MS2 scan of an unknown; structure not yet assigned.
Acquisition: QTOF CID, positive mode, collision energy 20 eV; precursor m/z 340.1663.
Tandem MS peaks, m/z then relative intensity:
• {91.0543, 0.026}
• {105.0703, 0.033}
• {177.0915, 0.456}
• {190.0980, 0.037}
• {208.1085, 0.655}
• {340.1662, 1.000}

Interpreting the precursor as [M+H]+ gives M = 340.1663 - 1.0073, i.e. 339.1590 Da.
How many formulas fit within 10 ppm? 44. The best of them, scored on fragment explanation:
C12H21N9OS +0.1 ppm, 100%
C16H22FN3O4 -1.2 ppm, 100%
C19H21N3O3 +2.2 ppm, 100%
C17H26NO4P -2.7 ppm, 100%
Tie-break: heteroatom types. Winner C19H21N3O3 (+2.2 ppm, RDBE 11); runner-up C12H21N9OS needs more element kinds.
Explaining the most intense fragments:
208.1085 C10H14N3O2+, loss of C9H8O
190.0980 C10H12N3O+, loss of C9H10O2
105.0703 C8H9+, loss of C11H13N3O3
Spectrum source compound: Cc1occc1-c1cc(NC(=O)CCc2ccccc2)n(CCO)n1, C19H21N3O3.
